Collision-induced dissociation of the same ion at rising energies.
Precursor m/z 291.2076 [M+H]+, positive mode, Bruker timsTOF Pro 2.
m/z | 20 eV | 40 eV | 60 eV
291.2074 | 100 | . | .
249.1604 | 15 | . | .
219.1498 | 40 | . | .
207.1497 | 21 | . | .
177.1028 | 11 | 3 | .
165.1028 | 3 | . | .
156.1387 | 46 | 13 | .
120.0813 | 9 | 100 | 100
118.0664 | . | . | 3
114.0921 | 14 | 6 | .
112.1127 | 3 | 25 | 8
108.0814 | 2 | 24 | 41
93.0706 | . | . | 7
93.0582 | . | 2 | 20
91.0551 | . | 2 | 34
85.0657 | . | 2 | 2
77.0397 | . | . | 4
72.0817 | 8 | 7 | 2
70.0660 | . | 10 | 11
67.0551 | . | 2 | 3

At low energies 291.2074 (C17H27N2O2+) dominates the spectrum; 120.0813 (C8H10N+) does so at high energies.
1. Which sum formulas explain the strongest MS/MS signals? 249.1604 C14H21N2O2+, 219.1498 C13H19N2O+, 207.1497 C12H19N2O+, 177.1028 C10H13N2O+, 156.1387 C9H18NO+, 120.0813 C8H10N+, 114.0921 C6H12NO+, 112.1127 C7H14N+
2. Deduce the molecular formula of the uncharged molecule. C17H26N2O2
3. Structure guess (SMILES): Cc1ccc(NC(=O)CN(C(C)C)C2CCOCC2)cc1
